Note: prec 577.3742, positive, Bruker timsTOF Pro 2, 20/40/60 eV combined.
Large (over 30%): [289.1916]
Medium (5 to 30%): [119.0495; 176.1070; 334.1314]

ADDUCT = [2M+H]+
NEUTRAL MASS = 288.1838
FORMULA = C17H24N2O2
FRAGMENTS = 289.1916 C17H25N2O2+, 176.1070 C11H14NO+, 119.0495 C8H7O+
SMILES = CCCNC(=O)c1cccc(CNC2CC3CCC2O3)c1
